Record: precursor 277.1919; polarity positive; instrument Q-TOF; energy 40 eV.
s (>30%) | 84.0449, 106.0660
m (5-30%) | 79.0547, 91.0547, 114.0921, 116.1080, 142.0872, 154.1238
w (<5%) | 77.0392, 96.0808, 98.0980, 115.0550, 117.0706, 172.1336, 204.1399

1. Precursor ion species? [M+H]+
2. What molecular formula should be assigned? C16H24N2O2
3. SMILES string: CC1CN(C(=O)C(C)C(N)c2ccccc2)C(C)CO1
